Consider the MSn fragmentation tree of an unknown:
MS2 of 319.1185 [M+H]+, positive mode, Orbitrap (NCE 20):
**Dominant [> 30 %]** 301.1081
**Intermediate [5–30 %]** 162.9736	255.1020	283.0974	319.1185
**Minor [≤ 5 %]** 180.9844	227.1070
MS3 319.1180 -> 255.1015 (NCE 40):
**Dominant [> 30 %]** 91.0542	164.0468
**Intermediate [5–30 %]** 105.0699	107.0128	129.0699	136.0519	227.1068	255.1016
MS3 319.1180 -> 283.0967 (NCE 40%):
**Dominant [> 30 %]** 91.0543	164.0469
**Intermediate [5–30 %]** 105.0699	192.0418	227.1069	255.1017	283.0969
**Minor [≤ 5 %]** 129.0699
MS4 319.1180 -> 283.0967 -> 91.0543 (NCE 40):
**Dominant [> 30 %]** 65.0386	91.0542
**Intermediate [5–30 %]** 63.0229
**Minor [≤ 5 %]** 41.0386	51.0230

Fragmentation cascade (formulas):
C17H19O6+ -(CH4O3)-> C16H15O3+
C17H19O6+ -(H4O2)-> C17H15O4+ -(C10H8O4)-> C7H7+
Q: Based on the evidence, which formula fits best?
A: C17H18O6
Q: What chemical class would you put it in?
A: Organoheterocyclic compounds > Pyrans > Pyranones and derivatives
Q: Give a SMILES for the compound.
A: O=c1cc(CCc2ccccc2)oc2c1C(O)C(O)C(O)C2O
Q: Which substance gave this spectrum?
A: Agarotetrol
